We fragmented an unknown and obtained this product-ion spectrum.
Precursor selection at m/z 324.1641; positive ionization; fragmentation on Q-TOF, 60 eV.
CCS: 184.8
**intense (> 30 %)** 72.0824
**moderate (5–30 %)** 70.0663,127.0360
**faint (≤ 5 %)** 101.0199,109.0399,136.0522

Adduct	[M+H]+
Formula	C15H19F2N5O
Smiles	CN(C)CCn1cc(NC(=O)NCc2cc(F)ccc2F)cn1
